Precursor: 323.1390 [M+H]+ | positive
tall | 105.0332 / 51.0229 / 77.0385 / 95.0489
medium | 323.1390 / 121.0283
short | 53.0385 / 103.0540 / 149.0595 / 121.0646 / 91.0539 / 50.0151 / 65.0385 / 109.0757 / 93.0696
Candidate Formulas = C19H18N2O3 (-0.1 ppm), C12H23F4O3P (-1.2 ppm), C14H21F3N2OS (-2.9 ppm), C14H27ClN2S2 (+4.1 ppm); 23 CHNOPSFCl formulas within 5 ppm
Formula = C19H18N2O3
Fragments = 121.0283 C7H5O2+; 105.0332 C7H5O+; 95.0489 C6H7O+; 77.0385 C6H5+
Smiles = C(#N)CCN(CC1COc2ccccc2O1)C(=O)c1ccccc1
Name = N-(2-cyanoethyl)-N-(2,3-dihydro-1,4-benzodioxin-2-ylmethyl)benzamide
Instrument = Orbitrap ID-X, MSn scans merged into one pseudo-MS2
Collision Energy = stepped or merged NCE 20/30/40/60
